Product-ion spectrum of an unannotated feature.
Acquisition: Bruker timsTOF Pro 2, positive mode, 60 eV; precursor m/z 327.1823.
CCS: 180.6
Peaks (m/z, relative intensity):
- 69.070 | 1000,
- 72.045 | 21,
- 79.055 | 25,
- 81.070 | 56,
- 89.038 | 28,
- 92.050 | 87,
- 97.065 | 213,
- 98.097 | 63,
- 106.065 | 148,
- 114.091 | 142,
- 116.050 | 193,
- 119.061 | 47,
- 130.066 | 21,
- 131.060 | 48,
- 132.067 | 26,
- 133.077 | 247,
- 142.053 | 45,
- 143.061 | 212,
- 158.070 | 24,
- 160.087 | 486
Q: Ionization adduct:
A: [M+H]+
Q: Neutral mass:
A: 326.1743
Q: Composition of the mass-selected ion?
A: C18H23N4O2+
Q: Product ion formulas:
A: 160.087 C9H10N3+, 133.077 C8H9N2+, 69.070 C5H9+
Q: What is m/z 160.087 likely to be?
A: C9H10N3+
Q: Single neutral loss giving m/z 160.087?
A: C9H13NO2
Q: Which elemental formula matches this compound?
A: C18H22N4O2
Q: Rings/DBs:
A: 10
Q: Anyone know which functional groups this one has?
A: amide; benzene ring; pyrazole
Q: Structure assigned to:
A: 3-(cyclopentylformamido)-N-[3-(1H-pyrazol-5-yl)phenyl]propanamide
Q: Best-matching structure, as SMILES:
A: O=C(CCNC(=O)C1CCCC1)Nc1cccc(-c2ccn[nH]2)c1
